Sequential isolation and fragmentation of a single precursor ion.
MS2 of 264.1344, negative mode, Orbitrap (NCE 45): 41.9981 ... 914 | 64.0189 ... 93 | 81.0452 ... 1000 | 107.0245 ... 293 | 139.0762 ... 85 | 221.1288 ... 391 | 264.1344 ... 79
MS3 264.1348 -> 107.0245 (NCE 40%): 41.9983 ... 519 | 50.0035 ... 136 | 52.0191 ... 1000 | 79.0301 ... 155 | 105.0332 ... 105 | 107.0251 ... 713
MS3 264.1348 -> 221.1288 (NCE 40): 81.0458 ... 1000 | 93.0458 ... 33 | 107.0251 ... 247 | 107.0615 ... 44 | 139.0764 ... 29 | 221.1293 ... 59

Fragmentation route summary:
C13H18N3O3- -(C8H15NO2)-> C5H3N2O-
C13H18N3O3- -(CHNO)-> C12H17N2O2-
Adduct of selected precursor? [M-H]-
Assigned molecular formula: C13H19N3O3
Top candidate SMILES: CCC1CC(C(=O)Nc2c[nH]c(C(N)=O)c2)CCO1
State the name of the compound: 4-(2-ethyloxane-4-amido)-1H-pyrrole-2-carboxamide
